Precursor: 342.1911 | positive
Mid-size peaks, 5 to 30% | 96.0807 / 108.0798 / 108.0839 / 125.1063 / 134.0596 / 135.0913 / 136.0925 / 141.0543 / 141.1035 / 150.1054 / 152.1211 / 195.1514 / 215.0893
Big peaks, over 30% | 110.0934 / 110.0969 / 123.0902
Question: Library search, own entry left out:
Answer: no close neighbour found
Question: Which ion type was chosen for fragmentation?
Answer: [M+Na]+
Question: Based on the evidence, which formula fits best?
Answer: C16H25N5O2
Question: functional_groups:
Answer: secondary amine
Question: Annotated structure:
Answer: Cc1nc(C2(NCc3noc(C(C)(C)C)n3)CCCCC2)no1
Question: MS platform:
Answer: Bruker timsTOF Pro 2
Question: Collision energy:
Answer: 40 eV
Question: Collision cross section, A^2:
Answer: 188.6
